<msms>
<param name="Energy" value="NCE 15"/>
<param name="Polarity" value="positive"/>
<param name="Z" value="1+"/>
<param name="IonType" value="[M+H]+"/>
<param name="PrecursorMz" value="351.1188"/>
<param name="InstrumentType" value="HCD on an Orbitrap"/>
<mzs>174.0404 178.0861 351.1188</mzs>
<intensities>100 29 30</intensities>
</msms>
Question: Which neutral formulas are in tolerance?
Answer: C22H16F2O2 (-0.9 ppm), C12H22F4N2OS2 (+1.6 ppm), C17H22N2O2S2 (-2.1 ppm); 54 CHNOPSFCl formulas within 5 ppm
Question: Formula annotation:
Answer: C17H22N2O2S2
Question: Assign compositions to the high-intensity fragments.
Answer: 178.0861 C10H12NO2+; 174.0404 C7H12NS2+
Question: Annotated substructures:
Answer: amide, methoxy, thioether, benzene ring, thiazole
Question: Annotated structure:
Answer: CC(C)(C)c1csc(SCCC(=O)Nc2ccc(OC)cc2)n1
